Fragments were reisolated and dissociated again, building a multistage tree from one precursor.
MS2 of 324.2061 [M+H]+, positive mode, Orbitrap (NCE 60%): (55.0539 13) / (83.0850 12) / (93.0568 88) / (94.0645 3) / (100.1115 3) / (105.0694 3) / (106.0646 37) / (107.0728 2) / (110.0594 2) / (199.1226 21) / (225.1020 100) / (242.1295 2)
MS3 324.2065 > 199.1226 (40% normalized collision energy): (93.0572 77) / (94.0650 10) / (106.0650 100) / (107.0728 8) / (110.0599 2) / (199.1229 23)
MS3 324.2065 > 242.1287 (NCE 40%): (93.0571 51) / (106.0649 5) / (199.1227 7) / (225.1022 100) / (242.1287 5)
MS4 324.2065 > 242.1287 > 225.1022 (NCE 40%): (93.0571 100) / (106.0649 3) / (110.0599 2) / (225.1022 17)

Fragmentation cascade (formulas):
C20H26N3O+ -(C7H11NO)-> C13H15N2+
C20H26N3O+ -(C6H10)-> C14H16N3O+ -(H3N)-> C14H13N2O+
Q: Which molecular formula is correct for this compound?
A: C20H25N3O
Q: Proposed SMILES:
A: O=C(Nc1cccc(CCc2ccccn2)c1)NC1CCCCC1
